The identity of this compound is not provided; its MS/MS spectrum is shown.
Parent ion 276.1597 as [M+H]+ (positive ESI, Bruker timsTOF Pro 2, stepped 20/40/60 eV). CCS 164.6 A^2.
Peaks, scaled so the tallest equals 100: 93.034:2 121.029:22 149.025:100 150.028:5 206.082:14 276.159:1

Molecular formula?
C16H21NO3
Identified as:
3-[cyclopropyl(3-methylbutan-2-yl)carbamoyl]benzoic acid
Inferred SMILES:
CC(C)C(C)N(C(=O)c1cccc(C(=O)O)c1)C1CC1
